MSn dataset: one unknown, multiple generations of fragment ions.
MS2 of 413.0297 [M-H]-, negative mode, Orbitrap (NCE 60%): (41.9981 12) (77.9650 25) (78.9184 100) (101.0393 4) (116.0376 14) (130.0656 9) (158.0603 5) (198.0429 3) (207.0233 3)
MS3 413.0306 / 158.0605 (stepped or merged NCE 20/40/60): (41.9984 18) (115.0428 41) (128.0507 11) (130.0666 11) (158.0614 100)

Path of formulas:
C20H15BrFN2O2-, minus C10H7BrFNO gives C10H8NO-
{"formula": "C20H16BrFN2O2", "smiles": "Cn1cc(C(=O)NC2CC2c2ccc(Br)c(F)c2)c2ccccc2c1=O"}
